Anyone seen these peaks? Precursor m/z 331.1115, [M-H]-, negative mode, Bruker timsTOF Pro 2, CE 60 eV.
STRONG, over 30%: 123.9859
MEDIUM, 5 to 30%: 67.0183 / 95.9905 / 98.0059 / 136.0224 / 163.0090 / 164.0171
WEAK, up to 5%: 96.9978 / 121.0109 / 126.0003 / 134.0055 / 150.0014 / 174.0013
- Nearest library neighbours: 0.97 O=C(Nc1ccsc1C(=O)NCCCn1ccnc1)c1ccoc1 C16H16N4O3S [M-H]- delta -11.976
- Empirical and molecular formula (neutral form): C17H20N2O3S
- Structure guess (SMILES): CC1CCC(NC(=O)c2sccc2NC(=O)c2ccoc2)CC1
